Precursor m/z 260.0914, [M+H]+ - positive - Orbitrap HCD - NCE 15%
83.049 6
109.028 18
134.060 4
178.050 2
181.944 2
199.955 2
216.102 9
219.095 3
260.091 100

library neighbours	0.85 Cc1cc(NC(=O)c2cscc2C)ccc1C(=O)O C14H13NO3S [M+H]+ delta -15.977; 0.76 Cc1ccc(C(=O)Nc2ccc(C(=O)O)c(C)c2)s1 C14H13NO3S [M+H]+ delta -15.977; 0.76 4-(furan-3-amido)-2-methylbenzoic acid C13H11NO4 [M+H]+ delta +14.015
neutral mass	259.0845
candidate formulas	C12H15F2NOS (-0.5 ppm), C14H13NO4 (-1.3 ppm), C9H13F4NO3 (+3.7 ppm), C15H14FNS (+4.0 ppm), C9H16F3NO2S (-4.9 ppm); 11 CHNOPSFCl formulas within 5 ppm
formula	C14H13NO4
neutral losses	CO2 (carbon dioxide) to 216.102
groups	carboxylic acid; amide; benzene ring; furan
smiles	O=C(O)c1ccc(NC(=O)c2ccoc2C)cc1C
